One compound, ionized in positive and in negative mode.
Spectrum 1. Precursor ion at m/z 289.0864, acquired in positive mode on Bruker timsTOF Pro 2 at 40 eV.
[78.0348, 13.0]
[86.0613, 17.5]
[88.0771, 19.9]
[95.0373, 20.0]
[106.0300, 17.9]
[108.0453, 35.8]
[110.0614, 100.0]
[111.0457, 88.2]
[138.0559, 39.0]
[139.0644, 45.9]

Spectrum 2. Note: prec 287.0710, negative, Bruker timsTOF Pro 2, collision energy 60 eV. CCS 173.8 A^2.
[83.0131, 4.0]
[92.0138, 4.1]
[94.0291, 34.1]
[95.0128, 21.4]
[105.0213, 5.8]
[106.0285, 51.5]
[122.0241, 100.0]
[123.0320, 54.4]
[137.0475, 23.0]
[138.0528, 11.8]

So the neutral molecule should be 288.0791 from 289.0864 as [M+H]+, 288.0783 from 287.0710 as [M-H]-.
Provide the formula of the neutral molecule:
C11H16N2O5S
Peak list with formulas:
from the [M+H]+ precursor, 139.0644 C7H9NO2+, 138.0559 C7H8NO2+, 111.0457 C6H7O2+, 110.0614 C6H8NO+, 108.0453 C6H6NO+
Elucidated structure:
COc1cc(O)cc(NS(=O)(=O)N2CCOCC2)c1
Name:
N-(3-hydroxy-5-methoxyphenyl)morpholine-4-sulfonamide
